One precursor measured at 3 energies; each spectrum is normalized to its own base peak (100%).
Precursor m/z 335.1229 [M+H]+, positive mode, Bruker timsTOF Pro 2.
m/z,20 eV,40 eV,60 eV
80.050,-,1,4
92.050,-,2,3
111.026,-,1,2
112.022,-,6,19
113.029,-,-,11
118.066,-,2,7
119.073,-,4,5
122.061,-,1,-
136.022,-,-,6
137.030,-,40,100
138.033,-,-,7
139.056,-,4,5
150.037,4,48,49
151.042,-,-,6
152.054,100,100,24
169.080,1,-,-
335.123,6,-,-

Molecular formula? C17H19FN2O2S
Write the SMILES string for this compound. COc1ccc(CC(=O)NC(c2nc(C)cs2)C2CC2)cc1F
